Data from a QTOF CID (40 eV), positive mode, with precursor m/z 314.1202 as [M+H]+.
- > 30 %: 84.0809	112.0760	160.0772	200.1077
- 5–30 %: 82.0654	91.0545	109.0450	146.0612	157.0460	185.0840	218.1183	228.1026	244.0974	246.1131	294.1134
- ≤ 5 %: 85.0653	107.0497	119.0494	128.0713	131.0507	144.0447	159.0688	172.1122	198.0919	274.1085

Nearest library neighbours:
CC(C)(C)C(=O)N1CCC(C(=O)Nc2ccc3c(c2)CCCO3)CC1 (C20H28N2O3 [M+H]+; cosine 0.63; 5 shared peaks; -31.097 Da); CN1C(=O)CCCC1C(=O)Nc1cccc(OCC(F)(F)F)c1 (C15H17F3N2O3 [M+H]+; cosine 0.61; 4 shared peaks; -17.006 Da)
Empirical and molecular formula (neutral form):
C15H17F2NO4
Main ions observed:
294.1134 C15H17FNO4+, 185.0840 C12H11NO+, 157.0460 C8H7F2O+, 112.0760 C6H10NO+, 109.0450 C7H6F+, 91.0545 C7H7+, 84.0809 C5H10N+, 82.0654 C5H8N+
Neutral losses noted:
FH (hydrogen fluoride) to 294.1134
Identify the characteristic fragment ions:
91.0545 = benzyl/tropylium
double_bond_equivalents:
7
Structural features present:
carboxylic acid, amide, benzene ring, pyrrolidine
State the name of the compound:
1-{2-[2-(difluoromethoxy)phenyl]acetyl}-3-methylpyrrolidine-3-carboxylic acid
Suggested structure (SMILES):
CC1(C(=O)O)CCN(C(=O)Cc2ccccc2OC(F)F)C1
